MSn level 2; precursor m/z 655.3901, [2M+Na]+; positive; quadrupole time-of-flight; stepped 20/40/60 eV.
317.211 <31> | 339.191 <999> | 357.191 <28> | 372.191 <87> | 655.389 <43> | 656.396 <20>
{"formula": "C16H24N6O", "fragments": "339.191 C16H24N6NaO+", "rdbe": "8"}
